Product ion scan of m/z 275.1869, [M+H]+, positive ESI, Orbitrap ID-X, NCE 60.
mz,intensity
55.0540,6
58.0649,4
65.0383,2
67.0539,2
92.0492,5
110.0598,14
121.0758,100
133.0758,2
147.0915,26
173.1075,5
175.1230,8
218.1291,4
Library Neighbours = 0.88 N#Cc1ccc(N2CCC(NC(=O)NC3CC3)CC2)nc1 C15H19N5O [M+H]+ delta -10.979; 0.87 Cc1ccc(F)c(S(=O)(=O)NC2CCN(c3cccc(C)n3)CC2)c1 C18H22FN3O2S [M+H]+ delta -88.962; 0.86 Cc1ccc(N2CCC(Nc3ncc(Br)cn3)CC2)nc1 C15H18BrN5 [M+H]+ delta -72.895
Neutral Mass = 274.1794
Candidate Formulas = C15H22N4O (+1.0 ppm), C15H30S2 (+2.7 ppm), C12H23FN4O2 (-3.2 ppm)
Formula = C15H22N4O
Rdbe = 7
Smiles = Cc1cccc(N2CCC(NC(=O)NC3CC3)CC2)n1
